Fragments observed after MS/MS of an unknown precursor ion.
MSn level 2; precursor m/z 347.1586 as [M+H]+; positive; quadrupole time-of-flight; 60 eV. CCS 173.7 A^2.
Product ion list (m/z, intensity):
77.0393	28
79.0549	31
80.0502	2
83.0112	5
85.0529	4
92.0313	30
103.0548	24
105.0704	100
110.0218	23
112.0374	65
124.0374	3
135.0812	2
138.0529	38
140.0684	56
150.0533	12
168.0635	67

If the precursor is [M+H]+, then M = 347.1586 - 1.0073 = 346.1513 Da.
Taking C16H21F3N2O3 from the 67 candidates at 10 ppm (+2.6 ppm error, RDBE 6).
The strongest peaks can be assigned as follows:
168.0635 C6H9F3NO+, loss of C10H13NO2
140.0684 C5H9F3N+, loss of C11H13NO3
138.0529 C5H7F3N+, loss of C11H15NO3
112.0374 C3H5F3N+, loss of C13H17NO3
105.0704 C8H9+, loss of C8H13F3N2O3
Bond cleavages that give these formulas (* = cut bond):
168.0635 *C1COCCN1CC(F)(F)F
112.0374 *CN(*)CC(F)(F)F
105.0704 *Cc1cccc(C)c1*
The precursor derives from N-[(2-methoxy-3-methylphenyl)methyl]-4-(2,2,2-trifluoroethyl)morpholine-3-carboxamide (C16H21F3N2O3), SMILES COc1c(C)cccc1CNC(=O)C1COCCN1CC(F)(F)F.
This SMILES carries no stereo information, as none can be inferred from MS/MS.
